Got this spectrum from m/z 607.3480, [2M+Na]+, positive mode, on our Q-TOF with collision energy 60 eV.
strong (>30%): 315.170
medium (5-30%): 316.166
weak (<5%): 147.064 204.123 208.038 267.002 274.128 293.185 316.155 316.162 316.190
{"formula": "C16H24N2O3", "smiles": "CC(=O)NCC1CC2CCC(C1)N2C(=O)C12CC(CO1)C2"}
